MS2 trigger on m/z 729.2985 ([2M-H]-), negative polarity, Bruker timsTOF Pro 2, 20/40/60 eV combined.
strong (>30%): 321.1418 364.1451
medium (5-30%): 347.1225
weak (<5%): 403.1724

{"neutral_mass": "365.1522", "formula": "C16H23N5O3S", "fragments": "364.1451 C16H22N5O3S-"}
